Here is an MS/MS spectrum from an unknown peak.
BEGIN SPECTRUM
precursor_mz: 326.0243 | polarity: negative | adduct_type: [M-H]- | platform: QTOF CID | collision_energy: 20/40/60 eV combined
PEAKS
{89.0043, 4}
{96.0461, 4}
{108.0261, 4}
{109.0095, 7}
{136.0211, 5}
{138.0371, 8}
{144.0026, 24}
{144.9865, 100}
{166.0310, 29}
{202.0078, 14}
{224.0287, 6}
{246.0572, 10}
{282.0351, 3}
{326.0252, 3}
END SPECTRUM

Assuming [M-H]-, subtracting the adduct gives 326.0243 + 1.0073 = 327.0316 Da for the neutral.
Formula: C14H11ClFNO5, +1.8 ppm, RDBE 9 (one of 91 candidates at 10 ppm).
Identify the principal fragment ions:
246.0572 C13H9FNO3-, loss of CHClO2
202.0078 C8H6ClFNO2-, loss of C6H4O3
166.0310 C8H5FNO2-, loss of C6H5ClO3
144.9865 C6H3ClFO-, loss of C8H7NO4
138.0371 C7H5FNO-, loss of C7H5ClO4
136.0211 C7H3FNO-, loss of C7H7ClO4
109.0095 C6H2FO-, loss of C8H8ClNO4
The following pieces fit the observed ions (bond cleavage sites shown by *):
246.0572 *c1ccc(CNC(=O)COc2ccc(F)cc2*)o1
202.0078 *NC(=O)COc1ccc(F)cc1Cl
166.0310 *NC(=O)COc1ccc(F)cc1*
144.9865 *Oc1ccc(F)cc1Cl
Assigned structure O=C(COc1ccc(F)cc1Cl)NCc1ccc(C(=O)O)o1; molecular formula C14H11ClFNO5.
